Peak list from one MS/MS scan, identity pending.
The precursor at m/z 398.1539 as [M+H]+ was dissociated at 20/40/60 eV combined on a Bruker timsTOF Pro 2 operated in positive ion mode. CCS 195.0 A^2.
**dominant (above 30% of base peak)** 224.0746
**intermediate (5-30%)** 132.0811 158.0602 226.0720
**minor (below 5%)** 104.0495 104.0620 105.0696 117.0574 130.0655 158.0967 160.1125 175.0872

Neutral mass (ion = [M+H]+): 398.1539 - 1.0073 = 397.1466 Da.
Only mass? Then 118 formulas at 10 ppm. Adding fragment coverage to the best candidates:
C14H23N9OS2 -0.2 ppm, 100%
C19H17F2N7O +0.9 ppm, 100%
C21H23N3O3S +1.5 ppm, 100%
C16H18F3N7O2 -2.0 ppm, 100%
The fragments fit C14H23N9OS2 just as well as C21H23N3O3S, but the true formula is C21H23N3O3S (+1.5 ppm, RDBE 12).
Subformula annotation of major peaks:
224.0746 C11H14NO2S+, loss of C10H10N2O
158.0967 C11H12N+, loss of C10H12N2O3S
158.0602 C10H8NO+, loss of C11H16N2O2S
132.0811 C9H10N+, loss of C12H14N2O3S
104.0495 C7H6N+, loss of C14H18N2O3S
Substructure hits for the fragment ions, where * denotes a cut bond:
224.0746 *C(C)c1ccc(N2CCCS2(=O)=O)cc1
158.0602 *C(=O)c1c(C)[nH]c2ccccc12
132.0811 *c1c(C)[nH]c2ccccc12
Identified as N-{1-[4-(1,1-dioxo-1lambda6,2-thiazolidin-2-yl)phenyl]ethyl}-2-methyl-1H-indole-3-carboxamide (C21H23N3O3S); SMILES: c12ccccc1[nH]c(C)c2C(=O)NC(C)c1ccc(N2CCCS2(=O)=O)cc1
